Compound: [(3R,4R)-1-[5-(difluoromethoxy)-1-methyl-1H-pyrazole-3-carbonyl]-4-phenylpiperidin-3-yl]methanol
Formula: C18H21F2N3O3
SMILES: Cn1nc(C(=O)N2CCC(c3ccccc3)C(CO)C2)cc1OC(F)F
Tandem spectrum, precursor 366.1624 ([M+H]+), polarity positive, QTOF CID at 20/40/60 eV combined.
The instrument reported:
HIGH [above 30% of base peak]: 125.0353, 175.0320 [C6H5F2N2O2+], 366.1626 [C18H22F2N3O3+]
MID [5-30%]: 348.1510 [C18H20F2N3O2+]
LOW [below 5%]: 117.0704 [C9H9+], 129.0703 [C10H9+], 157.1014 [C12H13+], 174.1282 [C12H16N+], 218.0735 [C8H10F2N3O2+]
